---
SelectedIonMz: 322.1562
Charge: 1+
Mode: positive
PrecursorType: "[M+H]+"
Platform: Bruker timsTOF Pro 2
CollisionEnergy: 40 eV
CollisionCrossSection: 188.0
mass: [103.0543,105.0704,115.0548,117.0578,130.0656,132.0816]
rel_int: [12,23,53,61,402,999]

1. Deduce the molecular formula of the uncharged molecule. C19H19N3O2
2. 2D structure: O=C1CCc2ccc(NC(=O)C3Cc4ccccc4CN3)cc2N1
